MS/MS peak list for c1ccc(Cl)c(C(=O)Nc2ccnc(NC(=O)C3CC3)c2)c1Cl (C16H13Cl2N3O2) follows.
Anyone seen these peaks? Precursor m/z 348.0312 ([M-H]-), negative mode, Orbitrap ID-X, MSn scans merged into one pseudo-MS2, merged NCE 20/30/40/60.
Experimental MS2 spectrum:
(202.061 100) | (134.035 61) | (41.998 36) | (144.961 13) | (348.029 5) | (91.030 3)
